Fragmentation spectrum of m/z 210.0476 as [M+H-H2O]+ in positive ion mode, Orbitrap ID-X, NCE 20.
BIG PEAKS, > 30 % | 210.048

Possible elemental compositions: C10H11FNO2P (-1.1 ppm), C9H7F2N3O2 (+1.1 ppm), C14H10ClN (+3.1 ppm), C6H8F3N3O3 (-3.9 ppm); 6 CHNOPSFCl formulas within 5 ppm
Deduce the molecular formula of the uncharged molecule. C9H7F2N3O2
